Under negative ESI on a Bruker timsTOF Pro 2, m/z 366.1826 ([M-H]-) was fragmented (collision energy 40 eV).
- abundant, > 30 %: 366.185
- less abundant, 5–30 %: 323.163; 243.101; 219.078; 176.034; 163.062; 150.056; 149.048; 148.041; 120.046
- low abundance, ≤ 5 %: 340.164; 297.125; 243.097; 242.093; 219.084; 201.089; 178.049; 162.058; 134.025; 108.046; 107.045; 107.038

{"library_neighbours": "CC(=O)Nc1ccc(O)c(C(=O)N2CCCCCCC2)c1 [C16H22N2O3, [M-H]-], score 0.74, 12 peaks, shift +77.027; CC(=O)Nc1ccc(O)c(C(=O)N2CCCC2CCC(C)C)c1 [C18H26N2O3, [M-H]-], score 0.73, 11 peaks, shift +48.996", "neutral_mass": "367.1896", "formula": "C21H25N3O3", "fragments": "219.078 C11H11N2O3-; 176.034 C9H6NO3-; 163.062 C9H9NO2-; 150.056 C8H8NO2-; 149.048 C8H7NO2-; 148.041 C8H6NO2-; 120.046 C7H6NO-; 107.038 C6H5NO-", "smiles": "CC(=O)Nc1ccc(O)c(C(=O)N2CCN(Cc3cccc(C)c3)CC2)c1", "name": "N-(4-hydroxy-3-{4-[(3-methylphenyl)methyl]piperazine-1-carbonyl}phenyl)acetamide"}
